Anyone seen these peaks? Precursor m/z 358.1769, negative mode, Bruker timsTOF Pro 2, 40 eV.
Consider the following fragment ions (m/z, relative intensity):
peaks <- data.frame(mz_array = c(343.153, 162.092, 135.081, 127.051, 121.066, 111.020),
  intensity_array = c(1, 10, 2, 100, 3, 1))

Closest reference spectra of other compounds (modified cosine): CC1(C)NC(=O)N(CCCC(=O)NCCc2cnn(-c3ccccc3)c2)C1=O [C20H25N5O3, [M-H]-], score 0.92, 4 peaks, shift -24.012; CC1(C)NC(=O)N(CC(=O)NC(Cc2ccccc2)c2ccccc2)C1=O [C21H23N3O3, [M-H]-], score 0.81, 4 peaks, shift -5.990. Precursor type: [M-H]-. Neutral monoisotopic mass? 359.1845. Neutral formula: C19H25N3O4. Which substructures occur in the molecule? amide; imide; urea; benzene ring. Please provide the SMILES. Cc1ccc2c(c1C)OCC2NC(=O)CCCN1C(=O)NC(C)(C)C1=O. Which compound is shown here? N-(6,7-dimethyl-2,3-dihydro-1-benzofuran-3-yl)-4-(4,4-dimethyl-2,5-dioxoimidazolidin-1-yl)butanamide.
